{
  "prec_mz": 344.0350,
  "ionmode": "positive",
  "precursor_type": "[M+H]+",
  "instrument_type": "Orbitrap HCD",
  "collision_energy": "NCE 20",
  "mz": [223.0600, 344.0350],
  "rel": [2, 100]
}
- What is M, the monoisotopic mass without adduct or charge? 343.0279
- Which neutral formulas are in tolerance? C10H4F3N7O4 (+0.1 ppm), C17H11Cl2N3O (-0.6 ppm), C7H17Cl2F2N5S2 (+2.0 ppm), C17H7F2NO5 (-4.4 ppm), C14H10N5O2PS (-4.5 ppm); 57 CHNOPSFCl formulas within 5 ppm
- Proposed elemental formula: C17H11Cl2N3O
- Anyone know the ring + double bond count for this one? 13
